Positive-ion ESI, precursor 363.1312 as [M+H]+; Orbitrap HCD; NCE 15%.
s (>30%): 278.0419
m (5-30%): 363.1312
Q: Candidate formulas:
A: C16H21ClF6 (+0.9 ppm), C11H21F3N4O4S (+1.0 ppm), C17H22N4OS2 (+1.2 ppm); 52 CHNOPSFCl formulas within 5 ppm
Q: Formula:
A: C17H22N4OS2
Q: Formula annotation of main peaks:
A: 278.0419 C12H12N3OS2+
Q: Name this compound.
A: 2-[(4-amino-5,6,7,8-tetrahydro-[1]benzothiolo[2,3-d]pyrimidin-2-yl)sulfanyl]-1-piperidin-1-ylethanone
Q: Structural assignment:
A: Nc1nc(SCC(=O)N2CCCCC2)nc2sc3c(c12)CCCC3
